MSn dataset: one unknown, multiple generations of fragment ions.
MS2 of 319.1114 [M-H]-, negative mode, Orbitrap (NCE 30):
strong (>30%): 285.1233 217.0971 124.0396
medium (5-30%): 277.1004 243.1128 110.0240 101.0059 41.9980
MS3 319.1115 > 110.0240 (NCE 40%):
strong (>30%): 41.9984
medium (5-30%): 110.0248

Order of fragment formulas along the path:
C16H19N2O3S- -(C11H15NOS)-> C5H4NO2-
1. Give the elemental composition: C16H20N2O3S
2. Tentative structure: c1(NC(=O)CN2C(=O)CSC(C)C2=O)c(C)cc(C)cc1C
